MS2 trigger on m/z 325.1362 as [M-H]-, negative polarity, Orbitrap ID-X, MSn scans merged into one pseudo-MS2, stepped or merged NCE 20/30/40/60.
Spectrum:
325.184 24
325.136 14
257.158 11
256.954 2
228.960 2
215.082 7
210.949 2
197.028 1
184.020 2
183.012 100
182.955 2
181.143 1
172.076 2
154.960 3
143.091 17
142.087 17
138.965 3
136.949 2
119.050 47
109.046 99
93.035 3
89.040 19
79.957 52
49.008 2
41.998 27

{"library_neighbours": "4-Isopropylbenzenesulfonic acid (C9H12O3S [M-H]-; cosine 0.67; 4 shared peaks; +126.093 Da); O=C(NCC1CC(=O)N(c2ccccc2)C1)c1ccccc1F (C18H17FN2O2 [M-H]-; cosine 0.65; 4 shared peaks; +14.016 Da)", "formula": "C19H19FN2O2", "diagnostic_ions": "41.998 = cyanate", "smiles": "C1(c2ccccc2)NC(=O)CCC1NC(=O)Cc1cccc(F)c1"}
